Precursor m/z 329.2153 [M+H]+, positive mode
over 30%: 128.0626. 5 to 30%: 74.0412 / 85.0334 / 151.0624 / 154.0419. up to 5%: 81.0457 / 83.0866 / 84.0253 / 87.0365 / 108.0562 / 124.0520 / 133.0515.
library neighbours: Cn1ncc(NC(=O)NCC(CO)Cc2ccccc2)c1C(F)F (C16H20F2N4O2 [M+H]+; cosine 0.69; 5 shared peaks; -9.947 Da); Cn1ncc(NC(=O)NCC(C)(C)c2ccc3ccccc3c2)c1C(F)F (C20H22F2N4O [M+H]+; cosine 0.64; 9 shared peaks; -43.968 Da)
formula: C16H26F2N4O
precursor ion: C16H27F2N4O+
smiles: CC1CCC(C)(CNC(=O)Nc2cnn(C)c2C(F)F)C1(C)C
instrument: Bruker timsTOF Pro 2
collision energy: 60 eV
ccs: 179.6
